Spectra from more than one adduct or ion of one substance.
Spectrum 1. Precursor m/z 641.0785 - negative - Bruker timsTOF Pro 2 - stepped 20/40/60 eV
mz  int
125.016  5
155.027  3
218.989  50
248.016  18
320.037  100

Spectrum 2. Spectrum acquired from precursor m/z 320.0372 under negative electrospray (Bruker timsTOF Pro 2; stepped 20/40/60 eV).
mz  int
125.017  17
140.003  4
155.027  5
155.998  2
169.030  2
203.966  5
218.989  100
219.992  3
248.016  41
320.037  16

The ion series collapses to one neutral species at 321.0429 from 641.0785 as [2M-H]-, 321.0445 from 320.0372 as [M-H]-.
{"formula": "C12H16ClNO5S", "fragments": "from the [2M-H]- precursor, 320.037 C12H15ClNO5S-, 248.016 C9H11ClNO3S-, 218.989 C8H8ClO3S-, 155.027 C8H8ClO-, 125.016 C7H6Cl-", "smiles": "COc1cc(C)c(S(=O)(=O)N(C)C(C)C(=O)O)cc1Cl", "name": "2-(N-methyl-5-chloro-4-methoxy-2-methylbenzenesulfonamido)propanoic acid"}
